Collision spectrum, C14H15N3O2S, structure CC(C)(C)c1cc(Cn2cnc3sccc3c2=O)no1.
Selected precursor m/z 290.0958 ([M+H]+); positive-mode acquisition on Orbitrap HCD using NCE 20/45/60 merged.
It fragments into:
STRONG: 135.0010 [C6H3N2S+], 290.0956 [C14H16N3O2S+]
MEDIUM: 54.0337 [C3H4N+], 57.0697 [C4H9+], 96.0807 [C6H10N+], 126.0006, 153.0116 [C6H5N2OS+], 156.1018, 165.0117 [C7H5N2OS+], 183.0222
WEAK: 41.0385 [C3H5+], 43.0178, 69.0697, 82.0286 [C4H4NO+], 93.0696, 110.0057, 166.0196 [C7H6N2OS+]
